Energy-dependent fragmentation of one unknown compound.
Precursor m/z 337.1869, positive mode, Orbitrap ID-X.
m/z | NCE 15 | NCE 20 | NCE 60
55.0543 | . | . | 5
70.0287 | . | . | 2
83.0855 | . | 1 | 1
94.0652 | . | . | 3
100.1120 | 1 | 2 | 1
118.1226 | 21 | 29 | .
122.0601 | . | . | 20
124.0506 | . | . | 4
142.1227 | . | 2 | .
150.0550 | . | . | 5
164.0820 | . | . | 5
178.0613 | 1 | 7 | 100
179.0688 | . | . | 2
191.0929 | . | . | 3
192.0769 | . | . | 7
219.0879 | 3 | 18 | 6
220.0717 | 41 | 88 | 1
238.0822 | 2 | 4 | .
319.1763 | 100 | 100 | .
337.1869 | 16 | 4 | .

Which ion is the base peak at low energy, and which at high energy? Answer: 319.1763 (C16H23N4O3+) and 178.0613 (C8H8N3O2+), respectively.
adduct	[M+H]+
fragments	319.1763 C16H23N4O3+; 220.0717 C10H10N3O3+; 219.0879 C10H11N4O2+; 178.0613 C8H8N3O2+; 122.0601 C7H8NO+; 118.1226 C6H16NO+
formula	C16H24N4O4
smiles	CCC(C)C(CO)NC(=O)CCc1c(C)[nH]c2cc(=O)[nH]n2c1=O
